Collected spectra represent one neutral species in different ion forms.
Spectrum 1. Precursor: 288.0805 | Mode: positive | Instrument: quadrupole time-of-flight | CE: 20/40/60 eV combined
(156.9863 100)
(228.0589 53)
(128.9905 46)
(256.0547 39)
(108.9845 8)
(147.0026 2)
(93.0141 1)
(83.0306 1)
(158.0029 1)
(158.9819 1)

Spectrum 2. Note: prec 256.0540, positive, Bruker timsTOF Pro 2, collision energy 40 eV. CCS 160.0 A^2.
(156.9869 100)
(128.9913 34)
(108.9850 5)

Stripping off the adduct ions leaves 287.0732 from 288.0805 as [M+H]+; 287.0729 from 256.0540 as [M+H-CH3OH]+.
1. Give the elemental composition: C13H15ClFNO3
2. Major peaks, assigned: from the [M+H]+ precursor, 256.0547 C12H12ClFNO2+, 228.0589 C11H12ClFNO+, 156.9863 C7H3ClFO+, 128.9905 C6H3ClF+, 108.9845 C6H2Cl+
3. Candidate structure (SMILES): COC(=O)C(C)(C)CNC(=O)c1cccc(F)c1Cl
